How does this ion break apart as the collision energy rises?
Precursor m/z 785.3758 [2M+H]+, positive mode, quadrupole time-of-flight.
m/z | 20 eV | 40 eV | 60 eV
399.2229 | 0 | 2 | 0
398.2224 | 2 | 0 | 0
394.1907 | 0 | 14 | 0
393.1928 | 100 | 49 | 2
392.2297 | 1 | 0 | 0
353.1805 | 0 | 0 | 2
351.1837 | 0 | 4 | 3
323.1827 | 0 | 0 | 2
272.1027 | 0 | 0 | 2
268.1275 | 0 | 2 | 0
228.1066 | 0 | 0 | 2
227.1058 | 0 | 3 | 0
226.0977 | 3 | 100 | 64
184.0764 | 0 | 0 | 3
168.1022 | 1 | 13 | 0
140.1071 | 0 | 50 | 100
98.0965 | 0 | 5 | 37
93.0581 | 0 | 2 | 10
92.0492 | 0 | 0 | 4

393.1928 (C22H25N4O3+) is most intense at low collision energy but is overtaken by 140.1071 (C8H14NO+) at high collision energy.
Formula	C22H24N4O3
Smiles	CC(=O)NC(c1nc(-c2ccc(OCc3cccnc3)cc2)no1)C1CCCC1
